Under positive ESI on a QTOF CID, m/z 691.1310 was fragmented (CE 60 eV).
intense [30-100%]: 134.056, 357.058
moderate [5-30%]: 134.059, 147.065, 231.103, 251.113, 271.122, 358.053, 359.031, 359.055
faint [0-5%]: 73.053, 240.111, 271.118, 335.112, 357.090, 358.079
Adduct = [2M+Na]+
Formula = C12H13F3N4O2S
Groups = sulfonamide, benzene ring, trifluoromethyl
Smiles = n1c(C)nc(NS(=O)(=O)Cc2ccccc2C(F)(F)F)n1C
